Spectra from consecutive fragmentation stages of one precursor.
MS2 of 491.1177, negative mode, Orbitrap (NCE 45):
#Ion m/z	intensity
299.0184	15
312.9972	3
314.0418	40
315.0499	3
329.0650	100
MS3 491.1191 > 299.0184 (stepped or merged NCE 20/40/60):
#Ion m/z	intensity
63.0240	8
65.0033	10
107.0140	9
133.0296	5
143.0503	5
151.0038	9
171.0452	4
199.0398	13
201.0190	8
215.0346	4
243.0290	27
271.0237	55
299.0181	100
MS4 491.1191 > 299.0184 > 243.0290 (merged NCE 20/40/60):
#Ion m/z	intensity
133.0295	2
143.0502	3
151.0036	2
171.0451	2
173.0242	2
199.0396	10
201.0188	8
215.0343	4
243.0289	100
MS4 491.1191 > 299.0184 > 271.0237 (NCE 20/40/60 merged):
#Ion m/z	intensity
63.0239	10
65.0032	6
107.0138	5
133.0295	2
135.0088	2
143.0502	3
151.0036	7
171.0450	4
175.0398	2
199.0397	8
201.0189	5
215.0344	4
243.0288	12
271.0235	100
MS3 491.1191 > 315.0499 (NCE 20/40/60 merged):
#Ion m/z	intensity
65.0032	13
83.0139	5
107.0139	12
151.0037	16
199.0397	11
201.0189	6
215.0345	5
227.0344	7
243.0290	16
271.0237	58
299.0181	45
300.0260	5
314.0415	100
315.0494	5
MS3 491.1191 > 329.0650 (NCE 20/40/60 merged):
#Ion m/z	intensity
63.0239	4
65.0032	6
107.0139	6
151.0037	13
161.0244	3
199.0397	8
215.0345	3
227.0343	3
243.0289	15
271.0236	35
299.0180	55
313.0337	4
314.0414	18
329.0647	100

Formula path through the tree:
C23H23O12- -(C7H12O5)-> C16H11O7-
C23H23O12- -(C6H10O5)-> C17H13O7-
{"adduct": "[M-H]-", "formula": "C23H24O12", "np_class": "Shikimates and Phenylpropanoids; Flavonoids; Flavones", "smiles": "COc1cc(-c2cc(=O)c3c(OC4OC(CO)C(O)C(O)C4O)cc(O)cc3o2)cc(OC)c1O", "name": "Tricin 5-glucoside", "main_family": "Poaceae"}
